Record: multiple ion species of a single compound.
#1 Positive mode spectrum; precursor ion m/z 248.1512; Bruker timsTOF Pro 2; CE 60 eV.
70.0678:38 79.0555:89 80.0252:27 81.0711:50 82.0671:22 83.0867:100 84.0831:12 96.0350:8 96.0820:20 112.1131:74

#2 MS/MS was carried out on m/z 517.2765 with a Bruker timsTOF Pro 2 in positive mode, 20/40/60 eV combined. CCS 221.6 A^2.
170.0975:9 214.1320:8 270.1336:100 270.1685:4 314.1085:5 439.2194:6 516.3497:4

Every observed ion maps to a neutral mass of 247.1439 from 248.1512 as [M+H]+; 247.1436 from 517.2765 as [2M+Na]+.
FORMULA: C12H17N5O
FRAGMENTS: from the [M+H]+ precursor, 112.1131 C7H14N+; 83.0867 C6H11+; 81.0711 C6H9+; 80.0252 C3H2N3+; 79.0555 C6H7+
SMILES: CN(C(=O)Cn1cnc(C#N)n1)C1CCCCC1
